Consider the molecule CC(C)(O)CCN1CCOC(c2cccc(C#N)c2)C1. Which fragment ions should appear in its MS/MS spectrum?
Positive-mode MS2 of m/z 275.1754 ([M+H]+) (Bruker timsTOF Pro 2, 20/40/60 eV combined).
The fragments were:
strong (>30%): 201.1028 [C12H13N2O+]
medium (5-30%): 171.0922 [C11H11N2+] 275.1761 [C16H23N2O2+] 116.0502 [C8H6N+] 130.0656 [C9H8N+] 143.0617 [C9H7N2+] 103.0548 [C8H7+]
weak (<5%): 155.0611 [C10H7N2+] 257.1655 [C16H21N2O+] 128.0506 [C9H6N+]
CCS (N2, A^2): 173.6
